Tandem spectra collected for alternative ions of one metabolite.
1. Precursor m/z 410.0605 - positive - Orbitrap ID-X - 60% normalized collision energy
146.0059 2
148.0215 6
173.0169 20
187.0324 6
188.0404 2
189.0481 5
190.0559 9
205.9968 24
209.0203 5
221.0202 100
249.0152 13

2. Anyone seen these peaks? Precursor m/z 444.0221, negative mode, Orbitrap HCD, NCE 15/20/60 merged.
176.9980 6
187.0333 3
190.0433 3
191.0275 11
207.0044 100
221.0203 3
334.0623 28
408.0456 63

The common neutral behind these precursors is 409.0532 from 410.0605 as [M+H]+, 409.0527 from 444.0221 as [M+Cl]-.
1. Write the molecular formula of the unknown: C18H14F3N3OS2
2. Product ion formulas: from the [M+H]+ precursor, 249.0152 C11H9N2OS2+, 221.0202 C10H9N2S2+, 205.9968 C9H6N2S2+, 173.0169 C9H5N2S+, 148.0215 C8H6NS+
3. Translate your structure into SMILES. O=C(CSc1ncnc2sc3c(c12)CCC3)Nc1cccc(C(F)(F)F)c1
4. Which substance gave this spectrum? 2-(6,7-dihydro-5H-cyclopenta[4,5]thieno[2,3-d]pyrimidin-4-ylsulfanyl)-N-[3-(trifluoromethyl)phenyl]acetamide
